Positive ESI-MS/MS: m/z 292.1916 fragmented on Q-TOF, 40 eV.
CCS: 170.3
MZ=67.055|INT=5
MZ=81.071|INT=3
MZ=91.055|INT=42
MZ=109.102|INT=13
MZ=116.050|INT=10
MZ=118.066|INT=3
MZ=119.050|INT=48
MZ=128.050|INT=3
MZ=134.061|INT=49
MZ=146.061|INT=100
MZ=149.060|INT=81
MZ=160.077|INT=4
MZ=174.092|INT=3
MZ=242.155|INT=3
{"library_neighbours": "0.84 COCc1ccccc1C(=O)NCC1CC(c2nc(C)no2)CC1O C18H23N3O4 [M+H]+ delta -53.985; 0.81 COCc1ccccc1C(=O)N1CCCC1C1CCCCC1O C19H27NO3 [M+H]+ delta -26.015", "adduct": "[M+H]+", "formula": "C17H25NO3", "name": "N-[(2-hydroxy-1-methylcyclohexyl)methyl]-2-(methoxymethyl)benzamide", "smiles": "COCc1ccccc1C(=O)NCC1(C)CCCCC1O"}
